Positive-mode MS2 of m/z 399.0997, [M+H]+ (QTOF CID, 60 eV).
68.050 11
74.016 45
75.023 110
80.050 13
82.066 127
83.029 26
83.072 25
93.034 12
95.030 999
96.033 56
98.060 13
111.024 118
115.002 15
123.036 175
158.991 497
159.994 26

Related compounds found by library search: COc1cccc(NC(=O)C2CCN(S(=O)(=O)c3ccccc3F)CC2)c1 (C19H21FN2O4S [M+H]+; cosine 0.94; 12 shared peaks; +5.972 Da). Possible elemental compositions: C15H16ClF5N4O (-2.2 ppm), C18H17F3N2O3S (+3.1 ppm), C17H16F6O4 (-7.2 ppm), C11H25Cl2FN4O4S (-8.4 ppm); 214 CHNOPSFCl formulas within 10 ppm. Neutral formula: C18H17F3N2O3S. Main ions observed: 158.991 C6H4FO2S+, 95.030 C6H4F+, 82.066 C5H8N+. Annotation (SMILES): O=C(Nc1cccc(F)c1F)C1CCN(S(=O)(=O)c2ccccc2F)CC1.
